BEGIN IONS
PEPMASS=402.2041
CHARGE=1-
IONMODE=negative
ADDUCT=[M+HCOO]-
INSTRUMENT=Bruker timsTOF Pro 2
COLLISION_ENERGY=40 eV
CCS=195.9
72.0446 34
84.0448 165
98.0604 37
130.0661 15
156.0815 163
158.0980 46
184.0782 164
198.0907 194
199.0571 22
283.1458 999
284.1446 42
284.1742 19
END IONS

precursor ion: C21H28N3O5-
fragments: 283.1458 C17H19N2O2-; 198.0907 C13H12NO-; 84.0448 C4H6NO-
formula: C20H27N3O3
groups: amide, alcohol, benzene ring, indole, piperidine
smiles: CNC(=O)CC1(O)CCCN(C(=O)CCc2cn(C)c3ccccc23)C1
